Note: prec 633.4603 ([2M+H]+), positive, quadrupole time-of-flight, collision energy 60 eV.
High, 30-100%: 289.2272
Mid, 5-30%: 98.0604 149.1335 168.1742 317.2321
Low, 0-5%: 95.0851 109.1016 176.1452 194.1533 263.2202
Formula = C18H28N4O
Smiles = O=C(C1CCc2[nH]nnc2C1)N1CCCC1CCC1CCCC1
